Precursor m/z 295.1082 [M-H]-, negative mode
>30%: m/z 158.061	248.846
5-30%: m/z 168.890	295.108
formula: C17H16N2O3
fragments: 158.061 C10H8NO-
class: Indoles and derivatives / Indolines
smiles: Cc1c[nH]c(C=C2C(=O)Nc3ccccc32)c1CCC(=O)O
instrument: Orbitrap ID-X
collision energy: 20% (normalized)
